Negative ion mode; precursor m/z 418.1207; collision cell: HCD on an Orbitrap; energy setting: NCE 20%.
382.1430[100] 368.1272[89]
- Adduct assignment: [M+Cl]-
- Predicted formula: C17H25N3O5S
- Fragment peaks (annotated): 382.1430 C17H24N3O5S-, 368.1272 C16H22N3O5S-
- Class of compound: Benzenoids > Benzene and substituted derivatives > Benzenesulfonamides
- Identify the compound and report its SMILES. C(=C)CN1CCCC1CNC(=O)c1cc(S(N)(=O)=O)cc(OC)c1OC
- Identified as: Veralipride
